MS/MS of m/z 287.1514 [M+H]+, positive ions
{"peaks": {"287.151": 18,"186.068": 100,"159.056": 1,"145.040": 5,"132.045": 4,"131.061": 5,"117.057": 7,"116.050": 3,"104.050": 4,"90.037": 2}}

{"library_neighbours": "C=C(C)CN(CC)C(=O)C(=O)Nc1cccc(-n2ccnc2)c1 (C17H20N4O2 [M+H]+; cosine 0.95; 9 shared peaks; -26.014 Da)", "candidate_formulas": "C10H21F3N4S (+0.8 ppm), C8H18N10S (+1.6 ppm), C15H18N4O2 (+4.0 ppm), C10H19ClN8 (+7.0 ppm), C14H22O6 (+8.7 ppm); 23 CHNOPSFCl formulas within 10 ppm", "formula": "C15H18N4O2", "fragments": "186.068 C10H8N3O+; 145.040 C8H5N2O+; 132.045 C8H6NO+; 131.061 C8H7N2+; 104.050 C7H6N+", "smiles": "CC(C)N(C)C(=O)C(=O)Nc1cccc(-n2ccnc2)c1", "instrument": "Bruker timsTOF Pro 2", "collision_energy": "20/40/60 eV combined"}
